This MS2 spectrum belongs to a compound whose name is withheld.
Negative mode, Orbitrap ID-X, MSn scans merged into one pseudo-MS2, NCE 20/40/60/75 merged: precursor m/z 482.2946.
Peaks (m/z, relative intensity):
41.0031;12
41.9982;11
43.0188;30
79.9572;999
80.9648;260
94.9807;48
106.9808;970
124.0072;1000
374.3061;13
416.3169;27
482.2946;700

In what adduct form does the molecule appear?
[M-H]-
Uncharged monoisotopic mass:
483.3018
Based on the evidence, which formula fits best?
C26H45NO5S
Ring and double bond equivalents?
5
Any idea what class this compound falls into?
Lipids and lipid-like molecules > Steroids and steroid derivatives
Putative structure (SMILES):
CC(CCC(=O)NCCS(=O)(=O)O)C1CCC2C3CCC4CC(O)CCC4(C)C3CCC12C
Identity:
Taurolithocholic acid
